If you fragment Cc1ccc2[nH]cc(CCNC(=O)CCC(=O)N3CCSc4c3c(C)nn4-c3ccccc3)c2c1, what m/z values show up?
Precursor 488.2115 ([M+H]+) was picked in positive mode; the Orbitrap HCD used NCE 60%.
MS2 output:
strong (>30%): 158.0963
medium (5-30%): 129.0478 143.0728 232.0908
weak (<5%): 314.0967 139.0323 69.0444 61.0104 142.0319 244.0544 230.0750
